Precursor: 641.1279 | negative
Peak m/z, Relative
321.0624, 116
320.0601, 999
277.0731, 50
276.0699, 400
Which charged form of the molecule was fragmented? [2M-H]-
Which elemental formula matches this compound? C15H15NO5S
Assign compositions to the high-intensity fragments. 320.0601 C15H14NO5S-, 276.0699 C14H14NO3S-
Which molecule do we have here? 4-[(2,3-dihydro-1H-inden-1-yl)sulfamoyl]-5-methylfuran-2-carboxylic acid
Structure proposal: Cc1oc(C(=O)O)cc1S(=O)(=O)NC1CCc2ccccc21
MS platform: Bruker timsTOF Pro 2
CE: 20 eV
Collision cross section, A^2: 250.0
